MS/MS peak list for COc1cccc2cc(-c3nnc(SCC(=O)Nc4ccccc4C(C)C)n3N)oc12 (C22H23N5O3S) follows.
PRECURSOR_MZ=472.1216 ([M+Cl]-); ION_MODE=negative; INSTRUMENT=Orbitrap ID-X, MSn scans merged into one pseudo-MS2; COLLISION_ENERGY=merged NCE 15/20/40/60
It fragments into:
HIGH [> 30 %]: 57.975 [CNS-]; 201.997; 217.020; 245.026; 261.045 [C11H9N4O2S-]; 347.151; 436.145 [C22H22N5O3S-]
MID [5–30 %]: 158.025; 174.002; 246.034 [C11H8N3O2S-]; 255.052; 260.037; 301.040 [C13H9N4O3S-]; 332.127; 346.143; 362.162
